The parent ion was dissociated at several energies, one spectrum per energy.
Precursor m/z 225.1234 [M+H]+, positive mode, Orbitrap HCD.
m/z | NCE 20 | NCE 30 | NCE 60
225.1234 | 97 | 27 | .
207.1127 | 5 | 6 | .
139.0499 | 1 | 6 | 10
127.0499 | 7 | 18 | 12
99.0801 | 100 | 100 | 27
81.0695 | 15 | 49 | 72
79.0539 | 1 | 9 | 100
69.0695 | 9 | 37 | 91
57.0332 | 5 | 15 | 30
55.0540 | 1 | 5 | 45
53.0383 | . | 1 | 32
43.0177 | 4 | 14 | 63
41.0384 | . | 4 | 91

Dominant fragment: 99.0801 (C6H11O+) at low energy, 79.0539 (C6H7+) at high energy.
formula: C11H16N2O3
smiles: Cc1c(C(=O)O)cnn1CC1CCOCC1
